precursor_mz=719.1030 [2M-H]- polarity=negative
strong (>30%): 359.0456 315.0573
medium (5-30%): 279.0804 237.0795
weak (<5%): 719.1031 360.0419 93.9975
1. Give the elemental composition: C14H17ClN2O5S
2. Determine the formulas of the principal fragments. 315.0573 C13H16ClN2O3S-, 237.0795 C12H14ClN2O-
3. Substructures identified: carboxylic acid, amide, sulfonamide, benzene ring, piperidine, aryl chloride
4. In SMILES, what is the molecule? CS(=O)(=O)N1CCC(C(=O)Nc2ccc(Cl)c(C(=O)O)c2)CC1
5. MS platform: Bruker timsTOF Pro 2
6. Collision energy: 20/40/60 eV combined
7. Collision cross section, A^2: 257.8
